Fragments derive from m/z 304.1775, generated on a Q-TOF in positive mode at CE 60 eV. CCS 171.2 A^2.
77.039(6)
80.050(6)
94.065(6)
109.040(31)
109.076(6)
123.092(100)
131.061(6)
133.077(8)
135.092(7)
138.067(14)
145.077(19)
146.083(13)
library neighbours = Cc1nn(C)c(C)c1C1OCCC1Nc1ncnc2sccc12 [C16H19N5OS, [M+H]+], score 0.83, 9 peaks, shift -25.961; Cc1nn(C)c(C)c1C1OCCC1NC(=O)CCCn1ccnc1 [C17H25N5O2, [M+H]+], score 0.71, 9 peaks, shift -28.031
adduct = [M+H]+
candidate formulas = C15H21N5O2 (+2.3 ppm), C12H25ClF3N3 (+4.3 ppm), C14H25NO6 (+6.7 ppm); 14 CHNOPSFCl formulas within 10 ppm
formula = C15H21N5O2
groups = methoxy, pyrazole, pyrimidine
smiles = COc1ccnc(NC2CCOC2c2c(C)nn(C)c2C)n1
